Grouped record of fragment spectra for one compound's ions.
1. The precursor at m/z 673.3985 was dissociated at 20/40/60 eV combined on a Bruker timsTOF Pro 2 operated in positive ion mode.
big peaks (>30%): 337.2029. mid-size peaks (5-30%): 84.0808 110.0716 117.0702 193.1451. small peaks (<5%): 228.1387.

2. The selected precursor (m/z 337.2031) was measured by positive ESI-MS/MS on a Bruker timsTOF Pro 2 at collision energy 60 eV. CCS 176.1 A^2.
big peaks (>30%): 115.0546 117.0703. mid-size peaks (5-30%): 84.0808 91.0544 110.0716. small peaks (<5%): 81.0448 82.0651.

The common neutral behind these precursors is 336.1956 from 673.3985 as [2M+H]+, 336.1958 from 337.2031 as [M+H]+.
Q: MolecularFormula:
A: C20H24N4O
Q: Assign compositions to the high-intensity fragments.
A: from the [2M+H]+ precursor, 337.2029 C20H25N4O+; 193.1451 C10H17N4+; 117.0702 C9H9+; 110.0716 C5H8N3+; 84.0808 C5H10N+
Q: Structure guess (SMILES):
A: CN(c1cccnn1)C1CCN(C(=O)C2CCc3ccccc32)CC1
